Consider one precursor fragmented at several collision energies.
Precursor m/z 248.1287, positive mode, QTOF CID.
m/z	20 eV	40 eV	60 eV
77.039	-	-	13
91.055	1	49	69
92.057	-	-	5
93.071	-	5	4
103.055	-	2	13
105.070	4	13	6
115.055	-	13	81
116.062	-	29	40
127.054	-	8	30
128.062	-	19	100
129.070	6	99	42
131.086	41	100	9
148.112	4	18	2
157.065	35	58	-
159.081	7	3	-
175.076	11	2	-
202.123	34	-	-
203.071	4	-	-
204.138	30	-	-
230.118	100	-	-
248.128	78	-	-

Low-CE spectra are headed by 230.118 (C14H16NO2+); high-CE spectra are headed by 128.062 (C10H8+).
1. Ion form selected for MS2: [M+H]+
2. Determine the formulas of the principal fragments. 230.118 C14H16NO2+, 204.138 C13H18NO+, 202.123 C13H16NO+, 175.076 C11H11O2+, 157.065 C11H9O+, 148.112 C10H14N+, 131.086 C10H11+, 129.070 C10H9+
3. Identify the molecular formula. C14H17NO3
4. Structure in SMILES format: CCN1C(=O)CC(C(=O)O)C1c1cccc(C)c1
